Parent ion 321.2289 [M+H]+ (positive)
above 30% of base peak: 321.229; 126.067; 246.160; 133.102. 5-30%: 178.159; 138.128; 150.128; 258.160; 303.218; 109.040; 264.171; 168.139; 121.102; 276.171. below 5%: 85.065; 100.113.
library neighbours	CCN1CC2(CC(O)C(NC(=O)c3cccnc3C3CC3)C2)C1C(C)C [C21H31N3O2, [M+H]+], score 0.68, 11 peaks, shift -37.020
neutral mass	320.2212
candidate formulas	C17H28N4O2 (+1.2 ppm), C16H33ClN2O2 (-4.5 ppm), C14H32N4O2S (-9.3 ppm); 13 CHNOPSFCl formulas within 10 ppm
formula	C17H28N4O2
fragments	303.218 C17H27N4O+, 258.160 C15H20N3O+, 246.160 C14H20N3O+, 178.159 C12H20N+, 150.128 C10H16N+, 138.128 C9H16N+, 133.102 C10H13+, 126.067 C5H8N3O+
neutral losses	H2O (water) to 303.218
rdbe	6
smiles	CCN1CC2(CC(O)C(NC(=O)Cc3ccn[nH]3)C2)C1C(C)C
instrument	Bruker timsTOF Pro 2
collision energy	20 eV
ccs	181.9
